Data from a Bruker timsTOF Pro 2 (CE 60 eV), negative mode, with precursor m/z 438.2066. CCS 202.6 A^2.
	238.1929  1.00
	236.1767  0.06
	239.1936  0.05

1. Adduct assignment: [M+HCOO]-
2. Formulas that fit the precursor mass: C20H31N3O3S (-0.5 ppm), C13H28FN9O2S (+3.4 ppm), C19H36ClNO3S (-5.2 ppm), C19H34Cl2FN3 (-7.6 ppm); 60 CHNOPSFCl formulas within 10 ppm
3. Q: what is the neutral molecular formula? C20H31N3O3S
4. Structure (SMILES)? CC1(C)CCCNC1C(=O)NC1CCN(S(=O)(=O)Cc2ccccc2)CC1
